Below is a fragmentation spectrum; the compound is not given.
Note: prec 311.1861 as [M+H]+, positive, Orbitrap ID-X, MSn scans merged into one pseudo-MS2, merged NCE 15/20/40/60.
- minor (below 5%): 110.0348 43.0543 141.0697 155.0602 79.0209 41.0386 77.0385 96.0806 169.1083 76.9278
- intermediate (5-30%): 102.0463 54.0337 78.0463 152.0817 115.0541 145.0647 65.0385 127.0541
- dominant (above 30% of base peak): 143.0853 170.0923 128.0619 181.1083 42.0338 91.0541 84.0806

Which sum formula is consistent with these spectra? C18H22N4O. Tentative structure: Cc1c(C(=O)N2CC=C(c3ccccc3)CC2)nnn1C(C)C.
